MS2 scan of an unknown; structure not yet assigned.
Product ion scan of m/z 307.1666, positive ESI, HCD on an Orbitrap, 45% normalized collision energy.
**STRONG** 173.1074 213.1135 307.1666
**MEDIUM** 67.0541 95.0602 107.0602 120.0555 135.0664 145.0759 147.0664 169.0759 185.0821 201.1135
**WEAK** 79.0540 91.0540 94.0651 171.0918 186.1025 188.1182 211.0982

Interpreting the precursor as [M+H]+ gives M = 307.1666 - 1.0073, i.e. 306.1593 Da.
Entry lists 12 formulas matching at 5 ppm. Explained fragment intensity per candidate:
C17H18N6 +0.1 ppm, 100%
C9H19F5N6 +0.6 ppm, 48%
C13H23FN2O5 +0.7 ppm, 52%
C14H27FN2S2 -2.1 ppm, 51%
C14H19FN6O -3.6 ppm, 99%
Rather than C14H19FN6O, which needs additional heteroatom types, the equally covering C17H18N6 is selected (+0.1 ppm, RDBE 12).
Observed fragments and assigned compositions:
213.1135 C12H13N4+, loss of C5H6N2
173.1074 C11H13N2+, loss of C6H6N4
169.0759 C11H9N2+, loss of C6H10N4
147.0664 C7H7N4+, loss of C10H12N2
145.0759 C9H9N2+, loss of C8H10N4
135.0664 C6H7N4+, loss of C11H12N2
120.0555 C6H6N3+, loss of C11H13N3
107.0602 C6H7N2+, loss of C11H12N4
67.0541 C5H7+, loss of C12H12N6
Bond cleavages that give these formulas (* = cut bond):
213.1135 *CC1CCN(c2ccc3nccn3n2)C1C*
173.1074 *CCC1CN(c2ccccn2)CC1*
147.0664 *CN(*)c1ccc2nccn2n1
145.0759 *C1CN(c2ccccn2)CC1*
What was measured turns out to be c1ccc(N2CC3CCN(c4ccc5nccn5n4)C3C2)nc1, i.e. C17H18N6.
